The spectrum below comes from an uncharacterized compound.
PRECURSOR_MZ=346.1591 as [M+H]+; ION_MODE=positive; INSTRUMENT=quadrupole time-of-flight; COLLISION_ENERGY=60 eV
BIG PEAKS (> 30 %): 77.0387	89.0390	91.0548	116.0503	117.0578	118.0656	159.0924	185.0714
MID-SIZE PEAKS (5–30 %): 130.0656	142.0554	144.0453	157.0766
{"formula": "C18H23N3O2S", "smiles": "CSC1(CNC(=O)c2cc(C)n(-c3ccccc3)n2)CCOCC1"}
